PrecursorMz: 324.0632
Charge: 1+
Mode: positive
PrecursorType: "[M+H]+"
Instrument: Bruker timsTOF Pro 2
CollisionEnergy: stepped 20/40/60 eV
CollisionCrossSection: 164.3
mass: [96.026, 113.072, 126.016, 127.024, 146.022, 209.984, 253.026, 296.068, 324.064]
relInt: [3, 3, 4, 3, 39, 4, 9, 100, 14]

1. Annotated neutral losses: CO (carbon monoxide) to 296.068
2. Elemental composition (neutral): C11H12F3N3O3S
3. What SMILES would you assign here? n1cc(S(=O)(=O)N2CCNC(=O)C2C)ccc1C(F)(F)F
4. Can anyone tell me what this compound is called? 3-methyl-4-{[6-(trifluoromethyl)pyridin-3-yl]sulfonyl}piperazin-2-one
